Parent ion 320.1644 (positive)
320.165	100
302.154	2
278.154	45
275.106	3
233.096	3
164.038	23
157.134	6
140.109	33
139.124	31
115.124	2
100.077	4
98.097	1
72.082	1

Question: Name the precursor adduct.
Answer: [M+H]+
Question: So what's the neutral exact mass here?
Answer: 319.1566
Question: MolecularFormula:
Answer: C13H25N3O4S
Question: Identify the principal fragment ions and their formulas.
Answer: 278.154 C11H24N3O3S+, 275.106 C11H19N2O4S+, 164.038 C5H10NO3S+, 157.134 C8H17N2O+, 140.109 C8H14NO+, 139.124 C8H15N2+, 100.077 C5H10NO+
Question: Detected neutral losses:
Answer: C2H2O (ketene) to 278.154, C2H7N (dimethylamine or ethylamine) to 275.106
Question: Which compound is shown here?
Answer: 2-[(4-acetyl-2,2-dimethylpiperazin-1-yl)sulfonyl]-N,N-dimethylpropanamide
Question: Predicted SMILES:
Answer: CC(=O)N1CCN(S(=O)(=O)C(C)C(=O)N(C)C)C(C)(C)C1
Question: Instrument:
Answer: Bruker timsTOF Pro 2
Question: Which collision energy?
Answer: 20 eV
Question: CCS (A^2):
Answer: 163.6
